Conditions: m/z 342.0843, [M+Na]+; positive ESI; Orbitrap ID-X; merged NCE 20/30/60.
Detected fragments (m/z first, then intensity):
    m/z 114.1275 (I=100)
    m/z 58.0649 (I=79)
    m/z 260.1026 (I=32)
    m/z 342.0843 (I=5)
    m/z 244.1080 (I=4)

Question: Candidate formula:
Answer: C9H23NO7P2
Question: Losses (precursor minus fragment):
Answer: H3O4P (phosphoric acid) to 244.1080
Question: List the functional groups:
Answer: alcohol; tertiary amine
Question: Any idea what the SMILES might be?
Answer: OP(=O)(O)C(O)(CCN(C)CCCCC)P(=O)(O)O
Question: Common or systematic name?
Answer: Ibandronic Acid
